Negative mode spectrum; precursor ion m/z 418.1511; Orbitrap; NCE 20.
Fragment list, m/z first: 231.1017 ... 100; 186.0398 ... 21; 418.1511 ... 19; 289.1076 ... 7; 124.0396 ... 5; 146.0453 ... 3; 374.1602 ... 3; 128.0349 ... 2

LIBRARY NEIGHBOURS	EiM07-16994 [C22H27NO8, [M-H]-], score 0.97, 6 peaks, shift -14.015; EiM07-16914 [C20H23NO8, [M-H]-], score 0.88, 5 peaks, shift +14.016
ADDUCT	[M-H]-
NEUTRAL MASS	419.1580
FORMULA	C21H25NO8
CLASS	Organic acids and derivatives > Carboxylic acids and derivatives > Amino acids, peptides, and analogues
SMILES	CCCCc1cc(=O)oc2c(C)c(OCC(=O)NC(CCC(=O)O)C(=O)O)ccc12
NAME	EiM07-16978
